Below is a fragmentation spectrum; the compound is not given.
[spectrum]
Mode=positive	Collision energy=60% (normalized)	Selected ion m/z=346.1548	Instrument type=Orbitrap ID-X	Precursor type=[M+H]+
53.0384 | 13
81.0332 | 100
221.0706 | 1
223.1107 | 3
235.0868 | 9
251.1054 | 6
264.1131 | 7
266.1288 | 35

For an [M+H]+ ion, the uncharged species has mass 346.1548 - 1.0073 = 345.1475 Da.
Formula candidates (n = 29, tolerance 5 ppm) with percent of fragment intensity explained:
C13H20F5N3O2 -0.1 ppm, 100%
C11H17F2N9O2 +0.6 ppm, 100%
C21H19N3O2 -0.6 ppm, 100%
C13H23N5O4S +1.3 ppm, 100%
Fragment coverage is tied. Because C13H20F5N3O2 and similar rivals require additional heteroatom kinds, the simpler C21H19N3O2 is chosen (-0.6 ppm; RDBE 14).
Formulas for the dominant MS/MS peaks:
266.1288 C16H16N3O+, loss of C5H4O
264.1131 C16H14N3O+, loss of C5H6O
235.0868 C15H11N2O+, loss of C6H9NO
81.0332 C5H5O+, loss of C16H15N3O
53.0384 C4H5+, loss of C17H15N3O2
Fragment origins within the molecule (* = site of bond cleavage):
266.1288 *N(C)c1nc(-c2ccc(OC)cc2)nc2ccccc12
264.1131 *N(C)c1nc(-c2ccc(OC)cc2)nc2ccccc12
235.0868 *c1nc(-c2ccc(OC)cc2)nc2ccccc12
81.0332 *Cc1ccco1
Final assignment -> N-[(FURAN-2-YL)METHYL]-2-(4-METHOXYPHENYL)-N-METHYLQUINAZOLIN-4-AMINE, C21H19N3O2, COc1ccc(-c2nc(N(C)Cc3ccco3)c3ccccc3n2)cc1
